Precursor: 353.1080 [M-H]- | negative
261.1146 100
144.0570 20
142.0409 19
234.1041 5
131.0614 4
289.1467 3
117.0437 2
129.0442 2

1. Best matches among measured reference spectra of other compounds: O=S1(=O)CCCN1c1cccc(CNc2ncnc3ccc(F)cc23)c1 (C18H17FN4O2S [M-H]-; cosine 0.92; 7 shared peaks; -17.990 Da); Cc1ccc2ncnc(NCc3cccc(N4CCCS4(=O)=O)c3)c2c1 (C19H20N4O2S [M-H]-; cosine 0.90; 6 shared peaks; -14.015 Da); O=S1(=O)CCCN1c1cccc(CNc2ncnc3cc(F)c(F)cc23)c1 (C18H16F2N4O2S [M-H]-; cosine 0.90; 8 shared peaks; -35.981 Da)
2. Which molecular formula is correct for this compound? C18H18N4O2S
3. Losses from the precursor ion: O2S (sulfur dioxide) to 289.1467
4. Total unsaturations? 12
5. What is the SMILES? O=S1(=O)CCCN1c1cccc(CNc2ncnc3ccccc23)c1
6. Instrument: Bruker timsTOF Pro 2
7. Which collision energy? 40 eV
8. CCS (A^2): 180.2
